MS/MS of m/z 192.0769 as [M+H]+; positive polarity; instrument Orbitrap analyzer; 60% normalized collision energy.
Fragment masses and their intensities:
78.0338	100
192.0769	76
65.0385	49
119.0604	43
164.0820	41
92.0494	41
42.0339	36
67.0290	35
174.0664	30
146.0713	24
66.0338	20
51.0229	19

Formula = C9H9N3O2
Smiles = Cc1cc(C)n2ncc(C(=O)O)c2n1
